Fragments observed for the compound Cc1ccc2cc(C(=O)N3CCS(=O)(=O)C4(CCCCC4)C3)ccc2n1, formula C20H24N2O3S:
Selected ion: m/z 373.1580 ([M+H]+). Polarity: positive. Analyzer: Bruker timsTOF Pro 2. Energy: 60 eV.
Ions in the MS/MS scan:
abundant [above 30% of base peak]: 143.0734,157.0888,213.1026
less abundant [5-30%]: 128.0499,142.0655,156.0811,170.0970,172.0763,186.0919,187.0883,199.0871,237.1032
low abundance [below 5%]: 115.0549,169.0798,185.1078,211.0869,236.1442,279.1492,281.1656,307.1805
CCS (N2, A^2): 194.8
